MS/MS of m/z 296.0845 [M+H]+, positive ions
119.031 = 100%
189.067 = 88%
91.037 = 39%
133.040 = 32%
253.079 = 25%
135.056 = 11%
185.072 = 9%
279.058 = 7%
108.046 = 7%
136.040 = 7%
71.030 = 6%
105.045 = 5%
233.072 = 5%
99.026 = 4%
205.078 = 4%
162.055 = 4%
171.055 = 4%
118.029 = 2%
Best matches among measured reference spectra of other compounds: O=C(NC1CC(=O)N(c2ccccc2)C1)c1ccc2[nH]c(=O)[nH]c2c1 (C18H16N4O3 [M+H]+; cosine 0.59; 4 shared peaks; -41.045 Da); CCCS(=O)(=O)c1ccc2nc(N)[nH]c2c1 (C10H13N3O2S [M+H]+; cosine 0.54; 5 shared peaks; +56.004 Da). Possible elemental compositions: C13H11F2N3O3 (+1.3 ppm), C8H14F5N3OS (-1.9 ppm), C12H16ClF2NO3 (-4.9 ppm), C11H11ClFN7 (+8.0 ppm); 42 CHNOPSFCl formulas within 10 ppm. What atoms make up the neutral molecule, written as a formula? C13H11F2N3O3. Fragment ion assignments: 253.079 C12H11F2N2O2+; 119.031 C5H5F2O+; 91.037 C4H5F2+. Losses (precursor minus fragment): CHNO (isocyanic acid) to 253.079. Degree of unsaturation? 9. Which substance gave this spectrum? 5-(3,3-difluorocyclobutaneamido)-1,3-benzoxazole-2-carboxamide. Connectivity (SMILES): NC(=O)c1nc2cc(NC(=O)C3CC(F)(F)C3)ccc2o1. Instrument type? Bruker timsTOF Pro 2. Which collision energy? 40 eV. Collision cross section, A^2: 170.5.
